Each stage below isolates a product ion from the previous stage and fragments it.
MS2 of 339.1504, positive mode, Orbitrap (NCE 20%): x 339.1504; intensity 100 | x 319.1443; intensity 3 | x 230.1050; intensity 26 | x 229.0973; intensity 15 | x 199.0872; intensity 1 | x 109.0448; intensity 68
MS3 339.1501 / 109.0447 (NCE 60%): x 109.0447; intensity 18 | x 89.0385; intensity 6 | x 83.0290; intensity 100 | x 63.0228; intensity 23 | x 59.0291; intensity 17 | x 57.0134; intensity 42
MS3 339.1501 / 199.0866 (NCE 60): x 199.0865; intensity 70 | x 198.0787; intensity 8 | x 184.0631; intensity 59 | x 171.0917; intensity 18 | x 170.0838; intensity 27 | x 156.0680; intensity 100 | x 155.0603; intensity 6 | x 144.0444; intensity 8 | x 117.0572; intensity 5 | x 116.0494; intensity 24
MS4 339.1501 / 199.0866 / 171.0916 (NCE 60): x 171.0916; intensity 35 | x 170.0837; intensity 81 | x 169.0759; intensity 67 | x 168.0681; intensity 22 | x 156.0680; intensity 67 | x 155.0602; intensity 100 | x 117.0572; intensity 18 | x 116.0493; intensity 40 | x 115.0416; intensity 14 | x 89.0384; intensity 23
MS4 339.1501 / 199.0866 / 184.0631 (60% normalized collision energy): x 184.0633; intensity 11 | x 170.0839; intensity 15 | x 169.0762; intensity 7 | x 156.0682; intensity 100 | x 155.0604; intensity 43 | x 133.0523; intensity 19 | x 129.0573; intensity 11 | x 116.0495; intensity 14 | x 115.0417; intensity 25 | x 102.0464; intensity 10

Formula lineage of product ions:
C20H20FN2O2+, minus C13H14N2O2 gives C7H6F+
C20H20FN2O2+, minus C8H9FO gives C12H11N2O+, minus CO gives C11H11N2+
C20H20FN2O2+, minus C8H9FO gives C12H11N2O+, minus CH3 gives C11H8N2O+
What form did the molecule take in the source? [M+H]+
Deduce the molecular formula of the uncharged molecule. C20H19FN2O2
What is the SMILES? Fc1ccc(COc2cccc3ccc(N4CCOCC4)nc23)cc1
